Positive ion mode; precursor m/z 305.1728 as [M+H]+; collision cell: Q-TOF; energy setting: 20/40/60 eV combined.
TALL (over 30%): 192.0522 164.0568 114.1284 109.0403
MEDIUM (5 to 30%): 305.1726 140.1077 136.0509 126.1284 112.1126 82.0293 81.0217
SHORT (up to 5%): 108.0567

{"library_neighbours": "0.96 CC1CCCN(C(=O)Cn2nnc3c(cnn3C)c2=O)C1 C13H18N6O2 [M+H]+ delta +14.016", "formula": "C14H20N6O2", "smiles": "c1(=O)c2cnn(C)c2nnn1CC(=O)N1CC(C)CC(C)C1", "name": "3-[2-(3,5-dimethylpiperidin-1-yl)-2-oxoethyl]-7-methyl-3H,4H,7H-pyrazolo[3,4-d][1,2,3]triazin-4-one"}
